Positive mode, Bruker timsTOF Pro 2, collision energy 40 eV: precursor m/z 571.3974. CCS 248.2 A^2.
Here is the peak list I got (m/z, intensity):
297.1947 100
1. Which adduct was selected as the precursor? [2M+Na]+
2. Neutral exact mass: 274.2045
3. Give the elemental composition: C17H26N2O
4. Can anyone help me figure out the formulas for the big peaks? 297.1947 C17H26N2NaO+
